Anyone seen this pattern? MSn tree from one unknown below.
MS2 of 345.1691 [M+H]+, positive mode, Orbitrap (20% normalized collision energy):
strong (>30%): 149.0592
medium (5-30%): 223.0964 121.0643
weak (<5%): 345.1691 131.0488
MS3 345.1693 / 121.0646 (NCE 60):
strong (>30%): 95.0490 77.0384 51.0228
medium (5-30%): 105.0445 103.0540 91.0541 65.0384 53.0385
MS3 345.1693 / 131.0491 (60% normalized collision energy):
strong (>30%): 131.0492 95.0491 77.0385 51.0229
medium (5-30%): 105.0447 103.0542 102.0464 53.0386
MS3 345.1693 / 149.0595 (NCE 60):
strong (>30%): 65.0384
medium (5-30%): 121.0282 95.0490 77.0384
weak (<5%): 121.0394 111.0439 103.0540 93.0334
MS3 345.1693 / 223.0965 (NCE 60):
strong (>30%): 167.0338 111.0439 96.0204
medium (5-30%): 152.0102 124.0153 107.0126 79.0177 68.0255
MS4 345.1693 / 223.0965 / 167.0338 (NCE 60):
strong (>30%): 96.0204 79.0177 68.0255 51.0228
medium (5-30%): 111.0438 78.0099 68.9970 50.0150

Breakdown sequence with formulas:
C20H25O5+, minus C12H16O4 gives C8H9O+
C20H25O5+, minus C11H18O4 gives C9H7O+
C20H25O5+, minus C11H16O3 gives C9H9O2+
C20H25O5+, minus C8H10O gives C12H15O4+, minus C4H8 gives C8H7O4+
FORMULA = C20H24O5
NAME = (2,5-diethoxy-4-methoxyphenyl)(2-ethoxyphenyl)methanone
SMILES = CCOc1cc(C(=O)c2ccccc2OCC)c(OCC)cc1OC
